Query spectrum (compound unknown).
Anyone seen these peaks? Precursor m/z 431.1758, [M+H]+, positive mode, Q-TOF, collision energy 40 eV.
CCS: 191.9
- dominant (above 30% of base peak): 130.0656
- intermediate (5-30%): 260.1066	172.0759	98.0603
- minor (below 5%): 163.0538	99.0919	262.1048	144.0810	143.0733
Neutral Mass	430.1675
Precursor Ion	C21H27N4O4S+
Fragments	260.1066 C10H18N3O3S+, 172.0759 C11H10NO+, 130.0656 C9H8N+
Diagnostic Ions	130.0656 = indolylmethyl (quinolinium)
Formula	C21H26N4O4S
Rdbe	11
Groups	amide; sulfonamide; benzene ring; indole
Smiles	Cc1noc(C)c1S(=O)(=O)N1CCCN(C(=O)CCc2c[nH]c3ccccc23)CC1
Name	1-{4-[(3,5-dimethyl-1,2-oxazol-4-yl)sulfonyl]-1,4-diazepan-1-yl}-3-(1H-indol-3-yl)propan-1-one
